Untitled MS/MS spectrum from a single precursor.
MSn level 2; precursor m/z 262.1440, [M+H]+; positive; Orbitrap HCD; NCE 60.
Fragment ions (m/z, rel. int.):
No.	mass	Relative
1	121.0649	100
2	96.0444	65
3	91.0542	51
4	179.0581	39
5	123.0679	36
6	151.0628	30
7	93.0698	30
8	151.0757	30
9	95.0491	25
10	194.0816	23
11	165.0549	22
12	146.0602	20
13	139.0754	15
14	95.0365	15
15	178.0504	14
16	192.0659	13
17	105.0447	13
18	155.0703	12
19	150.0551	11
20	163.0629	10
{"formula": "C15H19NO3", "groups": "lactam, methoxy, benzene ring, prenyl", "smiles": "COc1c(C)c(OCC=C(C)C)cc2c1CNC2=O", "name": "Zinnimidine", "main_family": "Pleosporaceae"}
